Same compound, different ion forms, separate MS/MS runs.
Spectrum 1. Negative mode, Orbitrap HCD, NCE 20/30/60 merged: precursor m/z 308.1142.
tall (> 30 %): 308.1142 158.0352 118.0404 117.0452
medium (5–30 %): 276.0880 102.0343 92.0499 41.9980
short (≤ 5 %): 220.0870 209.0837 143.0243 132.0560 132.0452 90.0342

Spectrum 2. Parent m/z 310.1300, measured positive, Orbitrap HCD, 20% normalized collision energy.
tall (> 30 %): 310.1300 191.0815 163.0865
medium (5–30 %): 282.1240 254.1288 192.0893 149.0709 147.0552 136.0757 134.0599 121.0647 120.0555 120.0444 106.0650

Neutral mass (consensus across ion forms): 309.1215 from 308.1142 as [M-H]-, 309.1227 from 310.1300 as [M+H]+
Q: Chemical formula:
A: C16H15N5O2
Q: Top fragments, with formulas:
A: from the [M+H]+ precursor, 191.0815 C10H11N2O2+, 163.0865 C9H11N2O+, 149.0709 C8H9N2O+, 147.0552 C8H7N2O+, 134.0599 C8H8NO+
Q: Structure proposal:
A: COc1ccccc1C=NNC(=O)Cn1nc2ccccc2n1
